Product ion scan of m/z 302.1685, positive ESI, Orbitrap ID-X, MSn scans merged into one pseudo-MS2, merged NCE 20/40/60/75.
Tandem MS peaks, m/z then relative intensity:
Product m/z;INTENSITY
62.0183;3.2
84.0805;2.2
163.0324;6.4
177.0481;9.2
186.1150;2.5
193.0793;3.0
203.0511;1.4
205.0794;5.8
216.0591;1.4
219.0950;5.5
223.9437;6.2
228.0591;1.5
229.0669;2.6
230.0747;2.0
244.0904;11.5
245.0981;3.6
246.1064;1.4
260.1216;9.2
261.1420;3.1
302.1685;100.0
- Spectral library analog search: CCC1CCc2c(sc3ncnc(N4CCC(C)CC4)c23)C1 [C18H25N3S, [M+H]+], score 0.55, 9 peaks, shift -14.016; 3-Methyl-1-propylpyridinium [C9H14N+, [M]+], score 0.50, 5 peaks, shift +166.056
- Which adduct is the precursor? [M+H]+
- Neutral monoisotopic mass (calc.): 301.1613
- Which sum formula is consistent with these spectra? C17H23N3S
- Interpreted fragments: 260.1216 C14H18N3S+, 245.0981 C13H15N3S+, 244.0904 C13H14N3S+, 219.0950 C12H15N2S+, 205.0794 C11H13N2S+, 177.0481 C9H9N2S+, 163.0324 C8H7N2S+
- Which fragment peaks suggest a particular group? 84.0805 = tetrahydropyridinium (piperidine type)
- What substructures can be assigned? piperidine; thiophene; pyrimidine
- Any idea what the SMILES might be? Cc1nc(N2CCCCC2)c2c3c(sc2n1)CC(C)CC3
